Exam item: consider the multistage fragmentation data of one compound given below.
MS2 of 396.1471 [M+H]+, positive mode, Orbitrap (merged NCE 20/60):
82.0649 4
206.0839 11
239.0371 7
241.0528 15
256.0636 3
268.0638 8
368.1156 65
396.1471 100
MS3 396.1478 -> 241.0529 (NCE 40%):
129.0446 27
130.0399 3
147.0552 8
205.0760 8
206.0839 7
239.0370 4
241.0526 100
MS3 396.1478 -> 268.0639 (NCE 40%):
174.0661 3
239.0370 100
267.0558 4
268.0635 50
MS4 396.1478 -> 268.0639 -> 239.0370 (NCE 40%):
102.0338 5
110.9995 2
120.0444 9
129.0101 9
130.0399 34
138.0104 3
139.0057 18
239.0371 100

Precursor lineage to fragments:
C22H23ClN3O2+ -(C8H13NO2)-> C14H10ClN2+
C22H23ClN3O2+ -(C7H12O2)-> C15H11ClN3+ -(CH3N)-> C14H8ClN2+
1. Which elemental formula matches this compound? C22H22ClN3O2
2. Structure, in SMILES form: CCOC(=O)C1CCN(c2nc(-c3ccc(Cl)cc3)nc3ccccc23)CC1
